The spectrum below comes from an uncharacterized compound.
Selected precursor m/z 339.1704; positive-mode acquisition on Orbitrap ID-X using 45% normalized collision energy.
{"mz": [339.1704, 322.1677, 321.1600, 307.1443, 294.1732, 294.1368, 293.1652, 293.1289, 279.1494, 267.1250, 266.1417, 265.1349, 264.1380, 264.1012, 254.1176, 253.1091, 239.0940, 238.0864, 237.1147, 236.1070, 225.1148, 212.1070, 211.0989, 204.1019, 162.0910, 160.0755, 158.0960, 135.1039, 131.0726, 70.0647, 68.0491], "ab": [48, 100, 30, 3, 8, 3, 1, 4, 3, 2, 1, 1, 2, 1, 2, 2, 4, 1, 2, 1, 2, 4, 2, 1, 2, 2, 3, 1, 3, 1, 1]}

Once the [M+H]+ adduct is accounted for, M = 339.1704 - 1.0073 = 338.1631 Da.
Even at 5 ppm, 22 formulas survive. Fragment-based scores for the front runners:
C11H24FN6O3P -0.1 ppm, 90%
C20H22N2O3 +0.2 ppm, 92%
C12H24ClFN6O2 -0.6 ppm, 88%
C10H20F2N8O3 +1.4 ppm, 91%
On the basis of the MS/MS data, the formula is C20H22N2O3 (+0.2 ppm; 11 rings and double bonds).
Sub-formulas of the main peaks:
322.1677 C20H22N2O2+, loss of HO
321.1600 C20H21N2O2+, loss of water (H2O)
294.1732 C19H22N2O+, loss of CHO2
293.1289 C18H17N2O2+, loss of C2H6O
279.1494 C18H19N2O+, loss of C2H4O2
239.0940 C15H13NO2+, loss of C5H10NO
212.1070 C14H14NO+, loss of C6H9NO2
Best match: COc1ccc2c(c1)N1C(=O)CC34C=CC[N+]5([O-])CCC2C(CC3)C145 [C20H22N2O3]
